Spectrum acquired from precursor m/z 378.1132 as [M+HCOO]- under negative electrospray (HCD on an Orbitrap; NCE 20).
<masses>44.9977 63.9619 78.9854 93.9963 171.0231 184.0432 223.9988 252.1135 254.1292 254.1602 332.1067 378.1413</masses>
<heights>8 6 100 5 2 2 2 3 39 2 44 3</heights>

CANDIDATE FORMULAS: C11H22F2NO6P (-0.9 ppm), C16H19N3O3S (+0.9 ppm), C15H24ClNO3S (-4.6 ppm); 35 CHNOPSFCl formulas within 5 ppm
FORMULA: C16H19N3O3S
FRAGMENTS: 332.1067 C16H18N3O3S-; 254.1292 C15H16N3O-; 78.9854 CH3O2S-
NEUTRAL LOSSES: CH2O2 (formic acid from the adduct) to 332.1067
SMILES: c1(CNC(=O)CN(c2ccc(C)cc2)S(C)(=O)=O)ccncc1
